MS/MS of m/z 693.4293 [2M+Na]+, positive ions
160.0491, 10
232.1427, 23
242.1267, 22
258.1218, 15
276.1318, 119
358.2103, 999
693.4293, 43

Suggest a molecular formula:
C18H29N3O3
Main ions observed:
358.2103 C18H29N3NaO3+; 276.1318 C12H19N3NaO3+
How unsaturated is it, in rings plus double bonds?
6
What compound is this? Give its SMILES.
Cc1c(NC(=O)C(C)(O)C2CCC2)c(=O)n(C2CCCCC2)n1C
Which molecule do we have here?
2-cyclobutyl-N-(2-cyclohexyl-1,5-dimethyl-3-oxo-2,3-dihydro-1H-pyrazol-4-yl)-2-hydroxypropanamide
Instrument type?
Bruker timsTOF Pro 2
Energy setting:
20/40/60 eV combined
Collision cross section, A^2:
264.5
